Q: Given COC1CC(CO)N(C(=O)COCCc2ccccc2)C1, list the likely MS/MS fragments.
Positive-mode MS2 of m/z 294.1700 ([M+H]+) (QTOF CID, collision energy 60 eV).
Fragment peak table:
77.0388;100, 105.0702;100, 79.0544;62, 103.0545;57
CCS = 164.0
